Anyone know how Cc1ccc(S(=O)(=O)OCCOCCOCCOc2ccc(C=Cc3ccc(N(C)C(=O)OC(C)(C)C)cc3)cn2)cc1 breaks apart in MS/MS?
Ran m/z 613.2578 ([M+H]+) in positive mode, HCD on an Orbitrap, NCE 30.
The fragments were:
353.1852 3 = C21H25N2O3+, 327.1697 3 = C19H23N2O3+, 297.1235 55 = C17H17N2O3+, 271.1077 22 = C15H15N2O3+, 253.1334 26 = C16H17N2O+, 227.1179 5 = C14H15N2O+, 199.0422 100 = C9H11O3S+, 155.0160 12 = C7H7O2S+
